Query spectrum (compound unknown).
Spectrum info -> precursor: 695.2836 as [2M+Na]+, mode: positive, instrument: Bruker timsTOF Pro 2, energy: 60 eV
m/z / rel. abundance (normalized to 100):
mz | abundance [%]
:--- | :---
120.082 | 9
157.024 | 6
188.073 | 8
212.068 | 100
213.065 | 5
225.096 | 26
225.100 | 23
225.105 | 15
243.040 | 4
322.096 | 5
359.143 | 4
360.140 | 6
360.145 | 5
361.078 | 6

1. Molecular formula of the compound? C20H20N2O3
2. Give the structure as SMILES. C(CC(=O)N(C)C(C(=O)O)c1ccccc1)c1ccc2[nH]ccc2c1
3. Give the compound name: 2-[3-(1H-indol-5-yl)-N-methylpropanamido]-2-phenylacetic acid
